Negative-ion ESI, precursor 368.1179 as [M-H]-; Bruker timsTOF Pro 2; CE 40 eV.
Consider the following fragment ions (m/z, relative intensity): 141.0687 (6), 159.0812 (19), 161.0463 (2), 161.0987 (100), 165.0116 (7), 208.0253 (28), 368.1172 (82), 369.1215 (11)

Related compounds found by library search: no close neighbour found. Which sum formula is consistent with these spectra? C20H20ClN3O2. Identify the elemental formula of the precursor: C20H19ClN3O2-. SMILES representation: Cn1c(NC(=O)C2(c3ccccc3)CCOCC2)nc2cc(Cl)ccc21. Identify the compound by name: N-(5-chloro-1-methyl-1H-1,3-benzodiazol-2-yl)-4-phenyloxane-4-carboxamide.
